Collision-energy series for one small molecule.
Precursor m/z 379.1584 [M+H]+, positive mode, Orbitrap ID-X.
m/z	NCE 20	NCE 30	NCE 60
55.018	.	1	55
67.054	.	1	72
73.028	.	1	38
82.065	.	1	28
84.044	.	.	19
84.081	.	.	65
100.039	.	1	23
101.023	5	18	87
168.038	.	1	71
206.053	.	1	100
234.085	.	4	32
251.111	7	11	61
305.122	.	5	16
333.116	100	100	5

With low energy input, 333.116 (C13H16F3N4O3+) is the prominent product ion; with high energy input, 206.053 (C7H7F3N3O+) is.
Fragments: 333.116 C13H16F3N4O3+; 305.122 C12H16F3N4O2+; 251.111 C9H14F3N4O+; 234.085 C9H11F3N3O+; 206.053 C7H7F3N3O+; 168.038 C4H5F3N3O+; 101.023 C4H5O3+; 100.039 C4H6NO2+
Formula: C15H21F3N4O4
Smiles: CCOC(=O)CCC(=O)N1CCC(n2nc(C(F)(F)F)n(C)c2=O)CC1
